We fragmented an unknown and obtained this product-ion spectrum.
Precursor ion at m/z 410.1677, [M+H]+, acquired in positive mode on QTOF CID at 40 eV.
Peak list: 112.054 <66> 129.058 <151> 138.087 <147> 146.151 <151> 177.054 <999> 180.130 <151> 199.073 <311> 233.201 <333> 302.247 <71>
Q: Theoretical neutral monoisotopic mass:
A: 409.1613
Q: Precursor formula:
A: C20H23F3N3O3+
Q: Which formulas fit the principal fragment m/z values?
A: 199.073 C11H10F3+
Q: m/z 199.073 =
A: C11H10F3+
Q: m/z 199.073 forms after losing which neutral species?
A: C9H13N3O3
Q: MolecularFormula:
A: C20H22F3N3O3
Q: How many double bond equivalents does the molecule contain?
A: 10
Q: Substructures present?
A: urea; benzene ring; trifluoromethyl
Q: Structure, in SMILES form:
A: O=C(NCC1(c2ccc(C(F)(F)F)cc2)CC1)Nc1cc(C2CCOCC2)on1
Q: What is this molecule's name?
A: 1-[5-(oxan-4-yl)-1,2-oxazol-3-yl]-3-({1-[4-(trifluoromethyl)phenyl]cyclopropyl}methyl)urea
